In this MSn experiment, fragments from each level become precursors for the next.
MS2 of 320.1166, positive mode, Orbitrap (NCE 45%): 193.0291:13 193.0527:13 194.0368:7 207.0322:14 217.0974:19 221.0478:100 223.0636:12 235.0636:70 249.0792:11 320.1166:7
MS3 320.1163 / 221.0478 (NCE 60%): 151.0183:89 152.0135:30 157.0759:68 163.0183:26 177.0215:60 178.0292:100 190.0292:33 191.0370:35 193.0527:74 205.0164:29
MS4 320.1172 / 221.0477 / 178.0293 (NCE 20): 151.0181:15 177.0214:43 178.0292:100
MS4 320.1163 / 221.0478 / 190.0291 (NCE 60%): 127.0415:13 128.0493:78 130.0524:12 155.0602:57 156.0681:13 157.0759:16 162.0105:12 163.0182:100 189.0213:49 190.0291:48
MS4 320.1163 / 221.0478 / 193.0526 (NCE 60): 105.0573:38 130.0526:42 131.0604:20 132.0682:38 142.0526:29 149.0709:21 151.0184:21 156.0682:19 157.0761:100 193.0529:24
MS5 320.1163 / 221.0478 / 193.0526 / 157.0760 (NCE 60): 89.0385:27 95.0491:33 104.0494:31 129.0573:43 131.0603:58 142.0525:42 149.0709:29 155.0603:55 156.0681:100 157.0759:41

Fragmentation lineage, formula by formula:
C16H19ClN3O2+, minus C5H9NO gives C11H10ClN2O+, minus C2H3O gives C9H7ClN2+
C16H19ClN3O2+, minus C5H9NO gives C11H10ClN2O+, minus CH3O gives C10H7ClN2+
C16H19ClN3O2+, minus C5H9NO gives C11H10ClN2O+, minus CO gives C10H10ClN2+, minus ClH gives C10H9N2+
Q: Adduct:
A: [M+H]+
Q: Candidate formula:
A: C16H18ClN3O2
Q: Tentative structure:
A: COc1ccc2ncc(Cl)c(N(C)CC(=O)NC3CC3)c2c1
